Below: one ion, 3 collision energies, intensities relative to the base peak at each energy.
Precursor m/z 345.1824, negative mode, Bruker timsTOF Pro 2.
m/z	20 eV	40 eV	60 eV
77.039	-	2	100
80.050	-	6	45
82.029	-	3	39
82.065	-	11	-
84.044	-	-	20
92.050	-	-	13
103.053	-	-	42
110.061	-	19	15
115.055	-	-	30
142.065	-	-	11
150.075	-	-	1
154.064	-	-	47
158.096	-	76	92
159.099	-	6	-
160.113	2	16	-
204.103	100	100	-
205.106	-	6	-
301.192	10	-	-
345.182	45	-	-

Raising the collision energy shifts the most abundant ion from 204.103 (C12H14NO2-) to 77.039 (C6H5-).
{"adduct": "[M-H]-", "fragments": "301.192 C18H25N2O2-, 204.103 C12H14NO2-, 160.113 C11H14N-, 158.096 C11H12N-, 142.065 C10H8N-, 115.055 C9H7-, 110.061 C6H8NO-, 103.053 C8H7-", "formula": "C19H26N2O4", "smiles": "O=C(O)c1ccccc1C1CCN(C(=O)NCCC2CCOC2)CC1"}
